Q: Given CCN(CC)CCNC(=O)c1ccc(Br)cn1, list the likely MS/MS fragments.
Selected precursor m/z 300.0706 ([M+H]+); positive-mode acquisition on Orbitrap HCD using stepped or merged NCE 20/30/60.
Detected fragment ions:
m/z = 45.0335, 74.0963, 100.1120, 155.9444, 173.9550, 182.9554, 226.9818, 300.0711
Abundance = 9, 7, 3, 2, 52, 46, 100, 20
annotation = -, C4H12N+, C6H14N+, C5H3BrN+, -, C6H4BrN2+, C8H8BrN2O+, C12H19BrN3O+
